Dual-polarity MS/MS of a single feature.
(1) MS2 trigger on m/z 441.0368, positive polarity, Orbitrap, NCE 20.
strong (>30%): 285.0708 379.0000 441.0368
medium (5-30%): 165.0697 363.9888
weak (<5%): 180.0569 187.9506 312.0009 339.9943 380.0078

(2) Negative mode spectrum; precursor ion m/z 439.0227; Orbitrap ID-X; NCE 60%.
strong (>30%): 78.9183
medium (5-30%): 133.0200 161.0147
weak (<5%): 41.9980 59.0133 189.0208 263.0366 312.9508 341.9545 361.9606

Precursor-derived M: 440.0295 from 441.0368 as [M+H]+; 440.0300 from 439.0227 as [M-H]-.
{"formula": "C17H15BrF2N4O3", "fragments": "from the [M+H]+ precursor, 379.0000 C15H10BrF2N4O+; 363.9888 C15H9BrF2N3O+; 180.0569 C8H7FN3O+", "smiles": "n1(C)cnc2c(F)c(Nc3ccc(Br)cc3F)c(C(=O)NOCCO)cc21", "name": "Binimetinib"}
